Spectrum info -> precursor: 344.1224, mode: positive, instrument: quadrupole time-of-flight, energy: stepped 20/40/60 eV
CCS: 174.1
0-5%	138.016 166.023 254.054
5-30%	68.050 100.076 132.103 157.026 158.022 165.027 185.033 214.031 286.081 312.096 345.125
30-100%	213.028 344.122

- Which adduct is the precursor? [M+H]+
- Calculated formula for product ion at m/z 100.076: C5H10NO+
- Composition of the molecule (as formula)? C15H16F3N3O3
- Double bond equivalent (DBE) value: 8
- What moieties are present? amide, methoxy, benzene ring, pyrrolidine, pyrazole, trifluoromethyl
- Structure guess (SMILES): COC1CN(C(=O)c2n[nH]c3ccc(C(F)(F)F)cc23)CC1OC
